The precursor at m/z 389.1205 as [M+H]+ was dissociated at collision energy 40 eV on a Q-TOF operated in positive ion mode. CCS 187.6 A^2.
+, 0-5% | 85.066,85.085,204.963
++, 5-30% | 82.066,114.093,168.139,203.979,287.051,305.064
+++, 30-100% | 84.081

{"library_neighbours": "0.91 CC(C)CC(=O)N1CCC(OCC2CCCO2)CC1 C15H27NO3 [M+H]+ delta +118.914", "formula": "C16H24N2O5S2", "fragments": "305.064 C11H17N2O4S2+; 287.051 C11H15N2O3S2+; 203.979 C6H6NO3S2+; 168.139 C10H18NO+; 114.093 C6H12NO+; 84.081 C5H10N+; 82.066 C5H8N+", "smiles": "S(=O)(=O)(NC1CCN(C(=O)C(C)(C)C)CC1)c1c(C)csc1C(=O)O"}
